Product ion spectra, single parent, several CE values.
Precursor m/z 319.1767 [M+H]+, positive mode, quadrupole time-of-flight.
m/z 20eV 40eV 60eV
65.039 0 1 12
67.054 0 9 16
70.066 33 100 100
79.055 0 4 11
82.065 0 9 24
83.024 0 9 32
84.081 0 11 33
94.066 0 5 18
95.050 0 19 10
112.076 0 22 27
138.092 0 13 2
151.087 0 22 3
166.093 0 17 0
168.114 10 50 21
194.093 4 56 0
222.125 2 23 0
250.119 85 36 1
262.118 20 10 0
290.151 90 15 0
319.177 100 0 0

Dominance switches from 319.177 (C16H23N4O3+) to 70.066 (C4H8N+) across the collision energy range.
- Annotate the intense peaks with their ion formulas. 290.151 C15H20N3O3+; 262.118 C13H16N3O3+; 250.119 C12H16N3O3+; 222.125 C11H16N3O2+; 194.093 C9H12N3O2+; 168.114 C8H14N3O+; 151.087 C8H11N2O+; 138.092 C8H12NO+
- MolecularFormula: C16H22N4O3
- Putative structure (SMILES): Cc1noc(C2CCN(C(=O)C3CC(=O)N(C4CC4)C3)CC2)n1
